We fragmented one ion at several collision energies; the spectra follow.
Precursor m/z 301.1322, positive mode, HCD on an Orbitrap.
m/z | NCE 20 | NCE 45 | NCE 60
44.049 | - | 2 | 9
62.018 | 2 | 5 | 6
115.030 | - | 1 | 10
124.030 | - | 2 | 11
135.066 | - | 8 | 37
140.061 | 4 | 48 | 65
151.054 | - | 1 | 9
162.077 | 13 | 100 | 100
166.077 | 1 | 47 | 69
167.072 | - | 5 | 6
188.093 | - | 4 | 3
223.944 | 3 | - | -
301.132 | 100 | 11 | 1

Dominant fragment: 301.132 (C13H14FN8+) at low energy, 162.077 (C7H8N5+) at high energy.
Q: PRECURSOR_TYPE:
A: [M+H]+
Q: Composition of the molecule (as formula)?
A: C13H13FN8
Q: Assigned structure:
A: Fc1cnc(N2CCN(c3ncnc4nc[nH]c34)CC2)nc1
